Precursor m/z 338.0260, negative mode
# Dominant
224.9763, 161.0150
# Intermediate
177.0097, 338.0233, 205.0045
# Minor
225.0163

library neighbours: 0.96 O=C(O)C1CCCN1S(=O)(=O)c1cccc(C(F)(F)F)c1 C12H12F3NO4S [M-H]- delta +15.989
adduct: [M-H]-
neutral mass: 339.0332
candidate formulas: C15H14ClNO4S (+0.2 ppm), C14H14NO5PS (+0.7 ppm), C13H10FN3O5S (+2.2 ppm); 51 CHNOPSFCl formulas within 5 ppm
formula: C15H14ClNO4S
fragments: 177.0097 C5H7NO4S-, 161.0150 C5H7NO3S-
rdbe: 9
class: Benzenoids > Naphthalenes > Naphthalene sulfonic acids and derivatives
groups: carboxylic acid, sulfonamide, benzene ring, pyrrolidine, aryl chloride
smiles: c12c(Cl)cccc1cccc2S(=O)(=O)N1CCCC1C(=O)O
instrument: Orbitrap ID-X
collision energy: merged NCE 20/30/60
